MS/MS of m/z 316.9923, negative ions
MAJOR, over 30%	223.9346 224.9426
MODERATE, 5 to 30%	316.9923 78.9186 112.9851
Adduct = [M-H]-
Formula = C14H11BrN2O2
Fragments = 224.9426 C8H4BrNO2-; 223.9346 C8H3BrNO2-; 78.9186 Br-
Diagnostic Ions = 78.9186 = bromide
Class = Organoheterocyclic compounds > Indoles and derivatives > Indolines
Smiles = O=C1Nc2ccc(Br)cc2C1(O)Cc1ccccn1
Instrument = Orbitrap ID-X
Collision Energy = 20% (normalized)
